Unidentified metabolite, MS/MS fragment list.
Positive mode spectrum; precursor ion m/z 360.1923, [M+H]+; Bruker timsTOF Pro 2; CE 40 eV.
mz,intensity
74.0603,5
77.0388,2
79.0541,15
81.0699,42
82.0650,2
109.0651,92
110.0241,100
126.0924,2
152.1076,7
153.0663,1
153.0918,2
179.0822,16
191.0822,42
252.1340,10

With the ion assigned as [M+H]+, the free molecule has mass 360.1923 - 1.0073 = 359.1850.
My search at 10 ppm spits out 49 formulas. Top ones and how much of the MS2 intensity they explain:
C12H25N9O2S -0.5 ppm, 100%
C19H25N3O4 +1.4 ppm, 100%
C16H26FN3O5 -1.7 ppm, 100%
Parsimony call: C19H25N3O4 (+1.4 ppm, RDBE 9) beats C12H25N9O2S, which covers the fragments equally but needs more heteroatom kinds.
Product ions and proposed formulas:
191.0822 C10H11N2O2+, loss of C9H15NO2
179.0822 C9H11N2O2+, loss of C10H15NO2
110.0241 C5H4NO2+, loss of C14H22N2O2
109.0651 C7H9O+, loss of C12H17N3O3
81.0699 C6H9+, loss of C13H17N3O4
Substructures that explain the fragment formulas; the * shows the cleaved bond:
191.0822 *CC1(*)CCN(C(=O)c2ncoc2C)C1
179.0822 *C1(*)CCN(C(=O)c2ncoc2C)C1
110.0241 *C(=O)c1ncoc1C
109.0651 *C(=O)C1C2CCCC21
Annotated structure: 9-{bicyclo[3.1.0]hexane-6-carbonyl}-2-(5-methyl-1,3-oxazole-4-carbonyl)-6-oxa-2,9-diazaspiro[4.5]decane (C19H25N3O4), Cc1ocnc1C(=O)N1CCC2(C1)CN(C(=O)C1C3CCCC31)CCO2
